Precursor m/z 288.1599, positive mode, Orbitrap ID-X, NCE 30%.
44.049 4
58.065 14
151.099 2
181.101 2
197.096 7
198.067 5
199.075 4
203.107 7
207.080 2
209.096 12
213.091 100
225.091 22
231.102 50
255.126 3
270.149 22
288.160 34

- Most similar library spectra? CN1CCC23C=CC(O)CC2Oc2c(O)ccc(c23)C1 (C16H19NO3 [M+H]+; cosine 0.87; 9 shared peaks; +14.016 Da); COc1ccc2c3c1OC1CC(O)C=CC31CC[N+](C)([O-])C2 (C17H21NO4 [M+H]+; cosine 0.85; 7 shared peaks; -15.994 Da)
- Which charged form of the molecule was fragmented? [M+H]+
- Formula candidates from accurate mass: C9H23ClFN5O2 (+0.7 ppm), C17H21NO3 (+1.7 ppm), C15H23F2NS (+2.4 ppm), C12H22ClN5O (+4.7 ppm); 10 CHNOPSFCl formulas within 5 ppm
- Top-ranked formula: C17H21NO3
- How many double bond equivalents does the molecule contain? 8
- What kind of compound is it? Galanthamine-type amaryllidaceae alkaloids
- What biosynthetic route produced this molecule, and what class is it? Alkaloids / Tyrosine alkaloids / Amarylidaceae alkaloids
- Elucidated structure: COc1ccc2c3c1OC1CC(O)C=CC31CCN(C)C2
- Substance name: galanthamine
